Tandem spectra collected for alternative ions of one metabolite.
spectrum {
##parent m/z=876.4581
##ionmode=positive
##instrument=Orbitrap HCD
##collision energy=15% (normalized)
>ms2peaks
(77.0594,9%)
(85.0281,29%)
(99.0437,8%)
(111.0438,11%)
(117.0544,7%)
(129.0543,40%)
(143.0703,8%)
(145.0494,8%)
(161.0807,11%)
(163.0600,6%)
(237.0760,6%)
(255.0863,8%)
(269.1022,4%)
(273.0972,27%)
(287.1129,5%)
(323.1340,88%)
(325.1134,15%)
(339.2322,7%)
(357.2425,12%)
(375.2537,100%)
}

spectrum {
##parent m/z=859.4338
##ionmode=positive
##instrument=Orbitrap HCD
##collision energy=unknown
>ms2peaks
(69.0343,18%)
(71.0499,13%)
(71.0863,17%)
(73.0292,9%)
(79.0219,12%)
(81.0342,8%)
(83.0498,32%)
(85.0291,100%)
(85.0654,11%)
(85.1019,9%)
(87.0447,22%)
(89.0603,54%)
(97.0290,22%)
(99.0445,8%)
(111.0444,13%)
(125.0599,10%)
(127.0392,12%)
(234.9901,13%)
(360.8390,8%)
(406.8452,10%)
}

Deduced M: 858.4243 from 876.4581 as [M+NH4]+; 858.4265 from 859.4338 as [M+H]+.
Deduce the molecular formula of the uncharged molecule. C42H66O18. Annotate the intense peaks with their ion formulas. from the [M+H]+ precursor, 97.0290 C5H5O2+; 89.0603 C4H9O2+; 87.0447 C4H7O2+; 85.0291 C4H5O2+; 83.0498 C5H7O+. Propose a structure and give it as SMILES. COC1C(O)C(OC2CCC3(C)C(CCC4C3CCC3(C)C(C5=CC(=O)OC5)CCC43O)C2)OC(C)C1OC1OC(COC2OC(CO)C(O)C(O)C2O)C(O)C(O)C1O. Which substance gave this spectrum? Thevetin B.
